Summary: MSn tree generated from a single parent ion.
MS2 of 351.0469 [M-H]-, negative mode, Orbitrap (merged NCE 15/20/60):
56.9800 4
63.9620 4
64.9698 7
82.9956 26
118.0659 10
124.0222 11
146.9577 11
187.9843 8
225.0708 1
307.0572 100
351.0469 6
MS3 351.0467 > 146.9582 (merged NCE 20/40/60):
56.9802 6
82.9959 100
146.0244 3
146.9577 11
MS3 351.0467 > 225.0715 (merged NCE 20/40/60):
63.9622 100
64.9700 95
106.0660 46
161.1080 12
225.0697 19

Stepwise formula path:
C15H15N2O4S2- -(C11H12N2O2)-> C4H3O2S2-
C15H15N2O4S2- -(C5H2O2S)-> C10H13N2O2S-
{"formula": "C15H16N2O4S2", "smiles": "O=C(O)c1cc(S(=O)(=O)N2CCN(c3ccccc3)CC2)cs1"}
